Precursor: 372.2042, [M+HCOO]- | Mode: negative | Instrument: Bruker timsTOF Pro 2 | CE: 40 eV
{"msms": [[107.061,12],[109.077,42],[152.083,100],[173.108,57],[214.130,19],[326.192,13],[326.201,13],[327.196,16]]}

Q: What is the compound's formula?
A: C18H25N5O
Q: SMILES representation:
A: C1CN(c2ccncc2)CCC1CNC(=O)c1cnn(CCC)c1
